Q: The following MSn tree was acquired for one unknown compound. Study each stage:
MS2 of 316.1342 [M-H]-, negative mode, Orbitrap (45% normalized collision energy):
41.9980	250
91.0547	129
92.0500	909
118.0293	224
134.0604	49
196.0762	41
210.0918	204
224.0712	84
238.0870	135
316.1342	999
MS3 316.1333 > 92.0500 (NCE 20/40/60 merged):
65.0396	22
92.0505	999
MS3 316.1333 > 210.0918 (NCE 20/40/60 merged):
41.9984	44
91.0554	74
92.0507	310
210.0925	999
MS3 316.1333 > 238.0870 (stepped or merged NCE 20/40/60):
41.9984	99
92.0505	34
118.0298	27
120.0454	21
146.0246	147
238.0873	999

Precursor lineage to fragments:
C21H18NO2- -(C15H12O2)-> C6H6N-
C21H18NO2- -(C7H6O)-> C14H12NO-
C21H18NO2- -(C6H6)-> C15H12NO2-
1. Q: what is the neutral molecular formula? C21H19NO2
2. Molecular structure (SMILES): Cc1ccc(C(=O)Nc2cccc(C(O)c3ccccc3)c2)cc1
